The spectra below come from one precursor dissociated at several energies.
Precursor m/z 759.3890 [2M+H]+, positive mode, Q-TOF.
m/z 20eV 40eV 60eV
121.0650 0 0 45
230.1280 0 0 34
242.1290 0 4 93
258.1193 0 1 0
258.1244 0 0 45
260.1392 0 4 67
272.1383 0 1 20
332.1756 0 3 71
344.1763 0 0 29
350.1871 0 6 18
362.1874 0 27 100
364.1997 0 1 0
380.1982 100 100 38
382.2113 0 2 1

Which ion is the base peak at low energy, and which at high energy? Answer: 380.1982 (C22H26N3O3+) and 362.1874 (C22H24N3O2+), respectively.
{"fragments": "380.1982 C22H26N3O3+, 362.1874 C22H24N3O2+, 350.1871 C21H24N3O2+, 344.1763 C22H22N3O+, 332.1756 C21H22N3O+, 272.1383 C15H18N3O2+, 260.1392 C14H18N3O2+, 258.1244 C14H16N3O2+", "formula": "C22H25N3O3", "smiles": "CCn1c(C2OCCC2c2ccccc2)nn(Cc2ccc(CO)cc2)c1=O", "name": "4-ethyl-1-{[4-(hydroxymethyl)phenyl]methyl}-3-[(2S,3S)-3-phenyloxolan-2-yl]-4,5-dihydro-1H-1,2,4-triazol-5-one"}
